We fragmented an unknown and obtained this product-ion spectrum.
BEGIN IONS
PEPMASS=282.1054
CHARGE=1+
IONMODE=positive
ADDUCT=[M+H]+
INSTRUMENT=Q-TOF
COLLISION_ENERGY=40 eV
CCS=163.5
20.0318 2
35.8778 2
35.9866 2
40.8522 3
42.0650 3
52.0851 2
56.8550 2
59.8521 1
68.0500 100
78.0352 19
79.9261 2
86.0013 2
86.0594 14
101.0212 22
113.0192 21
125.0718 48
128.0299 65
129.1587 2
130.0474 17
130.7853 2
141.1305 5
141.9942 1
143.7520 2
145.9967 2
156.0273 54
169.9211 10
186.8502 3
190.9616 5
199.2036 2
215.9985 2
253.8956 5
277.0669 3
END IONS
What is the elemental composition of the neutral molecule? C13H13F2N3O2
Which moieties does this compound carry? amide, nitrile, benzene ring, aryl fluoride
Proposed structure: N#CCC(C)N(C)C(=O)C(=O)Nc1cc(F)cc(F)c1
Name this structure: N-(1-cyanopropan-2-yl)-N'-(3,5-difluorophenyl)-N-methylethanediamide
